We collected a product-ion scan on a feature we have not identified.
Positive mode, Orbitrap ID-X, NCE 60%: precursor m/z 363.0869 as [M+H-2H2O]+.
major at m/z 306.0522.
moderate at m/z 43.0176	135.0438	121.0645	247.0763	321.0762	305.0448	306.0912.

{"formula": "C21H18O8", "np_class": "Polyketides; Polycyclic aromatic polyketides; Anthracyclines", "smiles": "COc1cccc2c1C(=O)c1c(O)c3c(c(O)c1C2=O)CC(O)(C(C)=O)CC3O", "name": "Daunomycinone"}
